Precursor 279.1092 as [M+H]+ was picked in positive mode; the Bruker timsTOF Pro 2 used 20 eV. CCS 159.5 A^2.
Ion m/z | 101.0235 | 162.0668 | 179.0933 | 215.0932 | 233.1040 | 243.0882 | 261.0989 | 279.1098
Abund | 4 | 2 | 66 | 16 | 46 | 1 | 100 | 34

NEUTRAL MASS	278.1015
PRECURSOR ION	C12H15N4O4+
FRAGMENTS	261.0989 C12H13N4O3+, 233.1040 C11H13N4O2+, 179.0933 C8H11N4O+
NEUTRAL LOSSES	H2O (water) to 261.0989; CH2O2 (formic acid (or H2O + CO)) to 233.1040
FORMULA	C12H14N4O4
RDBE	8
GROUPS	carboxylic acid; amide; pyridine; imidazole
SMILES	Cn1c(=O)n(C)c2nc(NC(=O)CCC(=O)O)ccc21
